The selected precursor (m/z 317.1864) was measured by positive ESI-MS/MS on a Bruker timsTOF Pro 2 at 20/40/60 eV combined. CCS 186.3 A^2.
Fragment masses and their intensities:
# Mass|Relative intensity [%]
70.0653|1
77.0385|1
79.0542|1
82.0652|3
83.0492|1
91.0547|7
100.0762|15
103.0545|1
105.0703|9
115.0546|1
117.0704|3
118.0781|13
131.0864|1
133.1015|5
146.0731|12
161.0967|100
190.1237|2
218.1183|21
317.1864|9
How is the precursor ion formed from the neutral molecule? [M+H]+. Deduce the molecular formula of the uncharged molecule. C18H24N2O3. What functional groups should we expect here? amide, benzene ring. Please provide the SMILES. CC(C)(C)c1ccc(C(=O)NCC(=O)N2CCC23COC3)cc1.
